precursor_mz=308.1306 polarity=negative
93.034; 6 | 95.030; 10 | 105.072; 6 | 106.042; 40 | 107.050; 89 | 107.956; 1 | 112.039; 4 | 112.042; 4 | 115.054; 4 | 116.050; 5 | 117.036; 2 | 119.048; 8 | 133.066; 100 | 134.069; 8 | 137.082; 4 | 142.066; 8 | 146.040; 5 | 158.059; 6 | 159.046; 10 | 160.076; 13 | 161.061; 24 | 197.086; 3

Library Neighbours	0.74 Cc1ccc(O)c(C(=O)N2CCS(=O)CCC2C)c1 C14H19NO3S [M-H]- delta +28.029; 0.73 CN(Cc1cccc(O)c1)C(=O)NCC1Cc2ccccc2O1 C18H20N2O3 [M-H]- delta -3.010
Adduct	[M-H]-
Formula	C16H20FNO4
Fragments	160.076 C10H10NO-, 133.066 C9H9O-, 107.050 C7H7O-, 106.042 C7H6O-, 95.030 C6H4F-
Smiles	CC(Cc1ccccc1F)C(=O)N1CCOC(CC(=O)O)C1
Instrument	Bruker timsTOF Pro 2
Collision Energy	60 eV
Ccs	181.3
